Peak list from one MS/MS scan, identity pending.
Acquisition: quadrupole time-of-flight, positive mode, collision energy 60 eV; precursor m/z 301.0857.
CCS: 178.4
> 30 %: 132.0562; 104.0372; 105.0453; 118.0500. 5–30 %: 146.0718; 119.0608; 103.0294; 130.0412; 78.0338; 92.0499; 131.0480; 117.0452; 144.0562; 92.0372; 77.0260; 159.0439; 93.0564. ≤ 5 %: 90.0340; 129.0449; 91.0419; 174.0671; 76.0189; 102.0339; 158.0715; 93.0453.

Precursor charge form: [M+H]+
For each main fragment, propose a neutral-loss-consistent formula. 146.0718 C8H8N3+, 132.0562 C7H6N3+, 119.0608 C7H7N2+, 105.0453 C6H5N2+, 104.0372 C6H4N2+
The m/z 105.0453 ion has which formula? C6H5N2+
What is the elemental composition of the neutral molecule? C15H13ClN4O
Structural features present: amide; nitrile; benzene ring; pyridine; aryl chloride
Inferred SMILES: CN(CC(=O)Nc1cccc(Cl)c1)c1ccc(C#N)nc1
Annotated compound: N-(3-chlorophenyl)-2-[(6-cyanopyridin-3-yl)(methyl)amino]acetamide
